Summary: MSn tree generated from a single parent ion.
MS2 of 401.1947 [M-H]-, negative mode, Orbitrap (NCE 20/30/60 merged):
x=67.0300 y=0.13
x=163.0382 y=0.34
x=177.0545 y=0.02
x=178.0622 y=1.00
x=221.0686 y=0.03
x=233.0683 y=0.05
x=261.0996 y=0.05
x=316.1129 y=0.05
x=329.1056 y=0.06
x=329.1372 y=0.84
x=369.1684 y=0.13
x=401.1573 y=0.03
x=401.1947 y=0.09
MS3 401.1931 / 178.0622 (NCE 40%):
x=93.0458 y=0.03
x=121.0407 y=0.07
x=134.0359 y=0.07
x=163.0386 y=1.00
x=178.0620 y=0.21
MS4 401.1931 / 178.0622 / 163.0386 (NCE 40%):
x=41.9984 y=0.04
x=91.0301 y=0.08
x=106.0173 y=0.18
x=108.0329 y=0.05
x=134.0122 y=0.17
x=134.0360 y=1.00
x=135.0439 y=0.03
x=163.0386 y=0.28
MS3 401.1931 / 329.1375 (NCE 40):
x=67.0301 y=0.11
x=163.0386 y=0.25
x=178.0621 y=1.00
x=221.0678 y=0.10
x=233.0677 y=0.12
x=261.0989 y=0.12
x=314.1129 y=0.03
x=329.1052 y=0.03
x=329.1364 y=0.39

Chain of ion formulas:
C19H25N6O4-, minus C11H17N3O2 gives C8H8N3O2-, minus CH3 gives C7H5N3O2-
C19H25N6O4-, minus C4H8O gives C15H17N6O3-
1. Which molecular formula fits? C19H26N6O4
2. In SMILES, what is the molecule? c1(C(=O)NCCCn2ccnc2)cc2c(=O)n(C)c(=O)n(C)c2n1CCCOC
